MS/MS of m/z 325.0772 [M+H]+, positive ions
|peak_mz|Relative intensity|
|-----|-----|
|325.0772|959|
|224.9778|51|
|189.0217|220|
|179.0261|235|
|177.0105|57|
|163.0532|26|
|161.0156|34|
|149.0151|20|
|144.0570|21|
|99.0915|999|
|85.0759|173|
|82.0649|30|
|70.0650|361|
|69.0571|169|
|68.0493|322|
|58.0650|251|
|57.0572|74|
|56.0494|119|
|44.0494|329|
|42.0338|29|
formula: C15H17ClN2O2S
fragments: 99.0915 C5H11N2+, 85.0759 C4H9N2+, 70.0650 C4H8N+, 69.0571 C4H7N+, 68.0493 C4H6N+, 58.0650 C3H8N+, 56.0494 C3H6N+, 44.0494 C2H6N+
class: Naphthalenes / Naphthalene sulfonic acids and derivatives
groups: secondary amine, sulfonamide, benzene ring, aryl chloride
name: ML-9 free base
smiles: O=S(=O)(c1cccc2c(Cl)cccc12)N1CCCNCC1
instrument: Orbitrap ID-X
collision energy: NCE 20/45/60 merged
